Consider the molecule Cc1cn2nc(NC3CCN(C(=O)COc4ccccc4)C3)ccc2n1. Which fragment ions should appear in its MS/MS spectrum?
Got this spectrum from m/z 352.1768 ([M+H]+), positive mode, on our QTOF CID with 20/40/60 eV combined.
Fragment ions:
≤ 5 %:
199.098 [C11H11N4+]; 200.105
5–30 %:
121.064; 133.064; 134.071 [C7H8N3+]; 148.075 [C9H10NO+]; 149.082 [C7H9N4+]; 173.082 [C9H9N4+]; 175.098 [C9H11N4+]; 187.098 [C10H11N4+]; 216.124 [C11H14N5+]
> 30 %:
352.178 [C19H22N5O2+]
